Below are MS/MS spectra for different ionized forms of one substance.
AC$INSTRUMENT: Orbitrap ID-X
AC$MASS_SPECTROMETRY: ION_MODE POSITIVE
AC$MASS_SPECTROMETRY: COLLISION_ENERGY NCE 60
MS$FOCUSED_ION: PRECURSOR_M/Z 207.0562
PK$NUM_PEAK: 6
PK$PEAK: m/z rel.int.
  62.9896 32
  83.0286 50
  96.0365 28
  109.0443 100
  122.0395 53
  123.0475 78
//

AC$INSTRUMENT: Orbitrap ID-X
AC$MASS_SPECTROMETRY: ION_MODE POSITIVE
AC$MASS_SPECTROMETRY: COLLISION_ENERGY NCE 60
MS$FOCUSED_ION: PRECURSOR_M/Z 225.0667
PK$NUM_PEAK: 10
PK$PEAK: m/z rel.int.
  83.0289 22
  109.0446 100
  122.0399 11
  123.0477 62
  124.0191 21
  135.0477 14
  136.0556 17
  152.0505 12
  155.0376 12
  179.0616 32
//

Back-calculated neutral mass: 224.0595 from 207.0562 as [M+H-H2O]+, 224.0594 from 225.0667 as [M+H]+.
What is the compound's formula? C10H9FN2O3
Interpreted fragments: from the [M+H]+ precursor, 179.0616 C9H8FN2O+; 136.0556 C8H7FN+; 124.0191 C6H3FNO+; 123.0477 C7H6FN+; 109.0446 C7H6F+
Inferred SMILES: O=C(O)c1cc(N2CCNC2=O)ccc1F
